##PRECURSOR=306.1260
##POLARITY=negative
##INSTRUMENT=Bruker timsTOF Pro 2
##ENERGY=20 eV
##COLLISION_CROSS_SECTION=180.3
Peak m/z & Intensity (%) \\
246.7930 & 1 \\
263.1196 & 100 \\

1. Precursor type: [M-H]-
2. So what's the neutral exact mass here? 307.1332
3. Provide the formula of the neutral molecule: C15H18FN3O3
4. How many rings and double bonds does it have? 8
5. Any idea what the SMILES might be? NC(=O)N1CCCC1C(=O)NC1CCOc2c(F)cccc21
